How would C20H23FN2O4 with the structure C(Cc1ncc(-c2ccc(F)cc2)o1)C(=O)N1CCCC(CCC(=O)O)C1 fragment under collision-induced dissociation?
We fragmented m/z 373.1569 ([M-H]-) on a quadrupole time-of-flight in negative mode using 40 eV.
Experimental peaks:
120.025 9
156.103 100 C8H14NO2-
162.036 22 C9H5FNO-
168.045 2 C11H6NO-
172.056 9 C11H7FN-
188.051 11
190.067 10
373.157 3 C20H22FN2O4-
